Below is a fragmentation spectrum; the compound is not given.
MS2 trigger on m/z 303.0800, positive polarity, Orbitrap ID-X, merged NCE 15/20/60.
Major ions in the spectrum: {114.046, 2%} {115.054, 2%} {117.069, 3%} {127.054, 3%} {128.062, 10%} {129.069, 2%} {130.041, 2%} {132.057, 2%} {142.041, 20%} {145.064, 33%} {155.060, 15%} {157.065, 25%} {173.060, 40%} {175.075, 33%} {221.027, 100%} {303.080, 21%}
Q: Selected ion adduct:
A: [M+H]+
Q: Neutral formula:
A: C15H14N2O3S
Q: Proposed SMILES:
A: COc1ccc(S(=O)(=O)n2cnc(C)c2)c2ccccc12
